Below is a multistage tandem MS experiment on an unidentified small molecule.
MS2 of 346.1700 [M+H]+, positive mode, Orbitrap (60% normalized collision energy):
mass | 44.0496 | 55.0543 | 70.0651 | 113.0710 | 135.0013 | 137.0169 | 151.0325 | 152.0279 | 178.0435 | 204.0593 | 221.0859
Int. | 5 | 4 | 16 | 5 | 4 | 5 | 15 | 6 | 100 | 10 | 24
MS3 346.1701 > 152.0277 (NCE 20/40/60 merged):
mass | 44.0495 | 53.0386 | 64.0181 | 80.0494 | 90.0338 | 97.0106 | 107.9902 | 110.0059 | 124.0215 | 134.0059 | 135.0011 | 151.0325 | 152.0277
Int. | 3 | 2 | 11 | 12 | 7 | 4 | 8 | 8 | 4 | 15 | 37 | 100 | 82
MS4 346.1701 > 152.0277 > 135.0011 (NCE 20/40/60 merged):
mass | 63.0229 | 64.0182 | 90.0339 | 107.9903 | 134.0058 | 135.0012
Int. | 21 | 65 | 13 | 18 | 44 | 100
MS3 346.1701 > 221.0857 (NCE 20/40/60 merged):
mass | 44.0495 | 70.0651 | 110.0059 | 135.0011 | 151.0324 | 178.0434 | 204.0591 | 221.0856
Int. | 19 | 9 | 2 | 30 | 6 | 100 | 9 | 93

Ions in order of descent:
C17H24N5OS+ -(C11H18N2O)-> C6H6N3S+ -(H3N)-> C6H3N2S+
C17H24N5OS+ -(C7H11NO)-> C10H13N4S+
Question: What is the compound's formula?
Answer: C17H23N5OS
Question: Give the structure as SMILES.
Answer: O=C(NC1CCCCC1)N1CCN(c2ncnc3sccc23)CC1
Question: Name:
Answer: N-cyclohexyl-4-{thieno[2,3-d]pyrimidin-4-yl}piperazine-1-carboxamide
